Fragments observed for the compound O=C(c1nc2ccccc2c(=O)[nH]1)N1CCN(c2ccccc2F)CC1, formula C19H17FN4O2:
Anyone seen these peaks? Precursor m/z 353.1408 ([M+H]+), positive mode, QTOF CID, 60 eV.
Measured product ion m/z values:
Mz 77.0389 | int 4 | assignment C6H5+
Mz 90.0342 | int 26 | assignment C6H4N+
Mz 91.0547 | int 8
Mz 117.0453 | int 20
Mz 117.0577 | int 5
Mz 118.0650 | int 4 | assignment C8H8N+
Mz 122.0407 | int 5 | assignment C7H5FN+
Mz 138.0720 | int 16 | assignment C8H9FN+
Mz 145.0403 | int 100
Mz 147.0542 | int 6 | assignment C8H7N2O+
Mz 165.0827 | int 13 | assignment C9H10FN2+
Mz 172.0510 | int 7 | assignment C9H6N3O+
CCS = 185.2
